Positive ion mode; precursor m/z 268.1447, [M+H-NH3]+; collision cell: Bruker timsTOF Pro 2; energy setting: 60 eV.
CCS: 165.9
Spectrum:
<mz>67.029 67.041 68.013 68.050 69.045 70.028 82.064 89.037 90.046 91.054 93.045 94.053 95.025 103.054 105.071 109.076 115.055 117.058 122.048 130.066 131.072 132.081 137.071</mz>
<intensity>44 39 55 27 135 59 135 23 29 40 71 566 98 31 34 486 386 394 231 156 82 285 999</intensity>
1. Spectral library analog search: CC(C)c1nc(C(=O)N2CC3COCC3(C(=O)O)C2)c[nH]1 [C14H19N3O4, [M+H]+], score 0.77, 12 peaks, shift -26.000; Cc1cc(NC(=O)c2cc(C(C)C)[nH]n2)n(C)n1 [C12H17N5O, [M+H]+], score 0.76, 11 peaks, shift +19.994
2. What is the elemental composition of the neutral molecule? C16H20N4O
3. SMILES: CC(C)c1nc(C(=O)NC2Cc3ccccc3C2N)c[nH]1
